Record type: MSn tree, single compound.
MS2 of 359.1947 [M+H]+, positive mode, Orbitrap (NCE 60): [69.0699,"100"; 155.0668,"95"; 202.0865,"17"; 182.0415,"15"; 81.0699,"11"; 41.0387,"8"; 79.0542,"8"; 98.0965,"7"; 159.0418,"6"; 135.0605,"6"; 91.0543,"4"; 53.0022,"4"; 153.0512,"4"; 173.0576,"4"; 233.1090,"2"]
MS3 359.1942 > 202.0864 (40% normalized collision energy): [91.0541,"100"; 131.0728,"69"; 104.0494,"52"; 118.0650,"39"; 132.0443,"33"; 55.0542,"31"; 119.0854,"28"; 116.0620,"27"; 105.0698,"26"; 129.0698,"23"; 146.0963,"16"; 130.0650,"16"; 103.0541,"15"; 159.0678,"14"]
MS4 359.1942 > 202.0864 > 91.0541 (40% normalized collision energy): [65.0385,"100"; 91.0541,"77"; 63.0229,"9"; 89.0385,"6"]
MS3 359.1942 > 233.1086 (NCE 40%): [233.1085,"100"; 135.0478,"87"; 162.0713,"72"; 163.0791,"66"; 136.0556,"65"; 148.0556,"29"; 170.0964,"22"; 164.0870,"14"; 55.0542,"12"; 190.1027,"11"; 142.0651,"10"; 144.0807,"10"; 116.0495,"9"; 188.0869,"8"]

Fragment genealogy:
C18H26F3N2O2+ -(C5H12F2O)-> C13H14FN2O+
{"formula": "C18H25F3N2O2", "smiles": "CC(CCNC(=O)N1CC(C(C)(C)O)C1)c1cccc(C(F)(F)F)c1"}
